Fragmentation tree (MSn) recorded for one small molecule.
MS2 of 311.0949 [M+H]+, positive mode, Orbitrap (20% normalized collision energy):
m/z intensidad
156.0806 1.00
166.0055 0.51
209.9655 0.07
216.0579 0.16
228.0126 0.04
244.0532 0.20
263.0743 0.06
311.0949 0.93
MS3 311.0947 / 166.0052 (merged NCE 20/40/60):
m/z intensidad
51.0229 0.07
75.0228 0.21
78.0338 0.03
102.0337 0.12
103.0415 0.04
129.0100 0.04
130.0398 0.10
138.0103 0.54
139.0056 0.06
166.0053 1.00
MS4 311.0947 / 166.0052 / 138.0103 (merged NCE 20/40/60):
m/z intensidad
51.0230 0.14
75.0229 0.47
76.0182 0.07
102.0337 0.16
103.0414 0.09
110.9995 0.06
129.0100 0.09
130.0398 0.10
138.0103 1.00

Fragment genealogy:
C18H16ClN2O+, minus C10H11N gives C8H5ClNO+, minus CO gives C7H5ClN+
FORMULA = C18H15ClN2O
SMILES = O=C(Nc1ccccc1Cl)C(c1ccccc1)n1cccc1
